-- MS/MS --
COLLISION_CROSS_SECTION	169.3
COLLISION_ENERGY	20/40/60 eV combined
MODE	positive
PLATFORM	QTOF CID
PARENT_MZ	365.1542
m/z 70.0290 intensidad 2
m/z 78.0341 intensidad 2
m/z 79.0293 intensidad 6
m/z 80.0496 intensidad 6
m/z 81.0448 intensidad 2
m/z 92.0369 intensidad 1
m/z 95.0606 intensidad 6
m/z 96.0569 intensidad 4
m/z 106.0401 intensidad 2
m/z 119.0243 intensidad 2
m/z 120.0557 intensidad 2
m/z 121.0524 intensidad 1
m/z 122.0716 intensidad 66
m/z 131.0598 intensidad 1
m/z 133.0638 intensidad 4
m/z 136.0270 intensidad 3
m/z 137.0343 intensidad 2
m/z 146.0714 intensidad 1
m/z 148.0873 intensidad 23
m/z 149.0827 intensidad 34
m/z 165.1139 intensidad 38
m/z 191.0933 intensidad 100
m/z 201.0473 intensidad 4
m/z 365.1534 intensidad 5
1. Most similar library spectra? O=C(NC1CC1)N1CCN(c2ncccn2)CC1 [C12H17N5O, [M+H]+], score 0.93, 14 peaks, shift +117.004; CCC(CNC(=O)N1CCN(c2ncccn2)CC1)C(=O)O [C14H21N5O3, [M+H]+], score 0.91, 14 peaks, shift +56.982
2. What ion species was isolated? [M+H]+
3. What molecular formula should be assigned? C16H18F2N6O2
4. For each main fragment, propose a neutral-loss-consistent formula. 191.0933 C9H11N4O+; 165.1139 C8H13N4+; 149.0827 C7H9N4+; 148.0873 C8H10N3+; 122.0716 C6H8N3+; 95.0606 C5H7N2+; 80.0496 C5H6N+; 79.0293 C4H3N2+
5. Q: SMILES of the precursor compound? O=C(Nc1cccnc1OCC(F)F)N1CCN(c2ncccn2)CC1
